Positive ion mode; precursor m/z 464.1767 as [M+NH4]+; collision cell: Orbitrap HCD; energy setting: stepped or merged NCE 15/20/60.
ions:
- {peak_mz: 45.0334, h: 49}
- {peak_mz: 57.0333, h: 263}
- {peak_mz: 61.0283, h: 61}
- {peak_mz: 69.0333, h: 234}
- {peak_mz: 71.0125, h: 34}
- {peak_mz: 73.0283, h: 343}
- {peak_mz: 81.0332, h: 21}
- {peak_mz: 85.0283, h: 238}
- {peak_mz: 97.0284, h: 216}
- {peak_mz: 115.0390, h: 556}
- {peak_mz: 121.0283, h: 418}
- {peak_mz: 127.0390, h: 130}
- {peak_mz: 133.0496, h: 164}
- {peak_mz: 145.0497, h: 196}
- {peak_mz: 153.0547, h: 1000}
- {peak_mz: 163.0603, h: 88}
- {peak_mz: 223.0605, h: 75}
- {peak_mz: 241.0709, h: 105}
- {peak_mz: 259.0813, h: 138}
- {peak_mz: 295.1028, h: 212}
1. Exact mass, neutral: 446.1424
2. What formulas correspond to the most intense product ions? 153.0547 C8H9O3+, 121.0283 C7H5O2+, 115.0390 C5H7O3+, 73.0283 C3H5O2+, 57.0333 C3H5O+
3. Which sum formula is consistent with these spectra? C19H26O12
4. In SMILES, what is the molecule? COC(=O)c1ccccc1OC1OC(COC2OCC(O)C(O)C2O)C(O)C(O)C1O
5. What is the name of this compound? Gaultherin
6. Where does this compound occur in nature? Paeonia tenuifolia, Paeonia anomala, among others
